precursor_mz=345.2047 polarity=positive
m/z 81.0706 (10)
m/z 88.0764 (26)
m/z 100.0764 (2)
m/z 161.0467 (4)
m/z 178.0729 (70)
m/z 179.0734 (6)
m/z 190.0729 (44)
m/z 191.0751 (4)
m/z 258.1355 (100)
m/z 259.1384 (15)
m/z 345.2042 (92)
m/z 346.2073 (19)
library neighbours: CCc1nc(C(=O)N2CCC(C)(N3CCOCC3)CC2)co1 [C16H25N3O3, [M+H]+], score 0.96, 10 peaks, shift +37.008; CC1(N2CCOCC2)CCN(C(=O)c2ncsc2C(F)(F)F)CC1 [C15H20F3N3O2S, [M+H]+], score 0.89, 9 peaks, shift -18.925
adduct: [M+H]+
formula: C17H24N6O2
neutral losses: C4H9NO (morpholine) to 258.1355
groups: amide, tertiary amine, pyridine, piperidine, morpholine
name: 4-(4-methyl-1-{3-methyl-3H-[1,2,3]triazolo[4,5-b]pyridine-7-carbonyl}piperidin-4-yl)morpholine
smiles: Cn1nnc2c(C(=O)N3CCC(C)(N4CCOCC4)CC3)ccnc21
instrument: Bruker timsTOF Pro 2
collision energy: 20 eV
ccs: 176.2
